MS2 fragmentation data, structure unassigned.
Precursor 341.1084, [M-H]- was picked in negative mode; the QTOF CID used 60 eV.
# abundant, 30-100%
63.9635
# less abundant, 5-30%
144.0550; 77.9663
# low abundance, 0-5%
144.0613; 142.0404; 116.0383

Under [M-H]-, neutral M equals 341.1084 + 1.0073 = 342.1157 Da.
78 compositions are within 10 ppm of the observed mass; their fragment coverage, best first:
C14H19FN4O3S -1.5 ppm, 100%
C17H18N4O2S +1.8 ppm, 100%
C15H23N2O3PS -3.0 ppm, 100%
C9H22N6O4S2 +3.7 ppm, 99%
Rather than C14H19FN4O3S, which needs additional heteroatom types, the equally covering C17H18N4O2S is selected (+1.8 ppm, RDBE 11).
Reading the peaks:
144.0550 C8H6N3-, loss of C9H11NO2S
77.9663 NO2S-, loss of C17H17N3
63.9635 O2S-, loss of C17H17N4
Cleavage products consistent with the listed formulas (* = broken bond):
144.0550 *c1ccc(-n2cncn2)cc1
77.9663 *NS(*)(=O)=O
The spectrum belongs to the C17H18N4O2S compound CC(NS(=O)(=O)Cc1ccccc1)c1ccc(-n2cncn2)cc1.
